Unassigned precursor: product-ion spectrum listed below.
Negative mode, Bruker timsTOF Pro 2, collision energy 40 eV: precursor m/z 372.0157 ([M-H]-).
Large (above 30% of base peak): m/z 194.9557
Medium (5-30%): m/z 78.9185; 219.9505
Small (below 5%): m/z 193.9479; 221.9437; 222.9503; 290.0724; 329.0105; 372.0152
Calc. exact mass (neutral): 373.0226
State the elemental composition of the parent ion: C17H12BrFN3O-
List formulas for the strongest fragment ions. 219.9505 C8H3BrN3-, 194.9557 C7H4BrN2-, 78.9185 Br-
Looking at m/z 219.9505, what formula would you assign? C8H3BrN3-
Precursor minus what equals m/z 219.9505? C9H9FO
Do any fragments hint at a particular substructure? 78.9185 = bromide
Empirical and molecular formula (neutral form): C17H13BrFN3O
Rings/DBs: 12
Which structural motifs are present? amide, benzene ring, pyridine, aryl fluoride, aryl bromide
Best-matching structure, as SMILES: O=C(NC1CC1c1ccc(F)cc1)c1c[nH]c2ncc(Br)cc12
